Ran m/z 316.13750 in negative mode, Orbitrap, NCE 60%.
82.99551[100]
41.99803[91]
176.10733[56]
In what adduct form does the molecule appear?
[M-H]-
So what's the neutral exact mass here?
317.1449
Elemental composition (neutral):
C18H23NO2S
Precursor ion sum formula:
C18H22NO2S-
Assign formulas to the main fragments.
176.10733 C11H14NO-; 82.99551 C4H3S-; 41.99803 CNO-
Canonical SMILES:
CC(C)(C)c1ccc(C(=O)NCCC(O)c2cccs2)cc1
